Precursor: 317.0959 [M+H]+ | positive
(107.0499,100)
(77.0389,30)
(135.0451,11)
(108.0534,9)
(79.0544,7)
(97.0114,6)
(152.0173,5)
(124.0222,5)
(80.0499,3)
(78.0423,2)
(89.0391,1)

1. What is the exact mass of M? 316.0882
2. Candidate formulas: C9H22ClN4O2PS (-1.1 ppm), C16H16N2O3S (+1.5 ppm), C12H20F3O2PS (+4.0 ppm), C17H17O4P (+6.9 ppm); 63 CHNOPSFCl formulas within 10 ppm
3. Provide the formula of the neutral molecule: C16H16N2O3S
4. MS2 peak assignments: 152.0173 C7H6NOS+, 135.0451 C8H7O2+, 107.0499 C7H7O+, 79.0544 C6H7+, 77.0389 C6H5+
5. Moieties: carboxylic acid; amide; benzene ring; thiazole
6. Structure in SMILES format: CN(Cc1ccc(C(=O)O)cc1)C(=O)c1csc(C2CC2)n1
7. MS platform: Bruker timsTOF Pro 2
8. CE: 60 eV
9. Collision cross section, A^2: 177.4
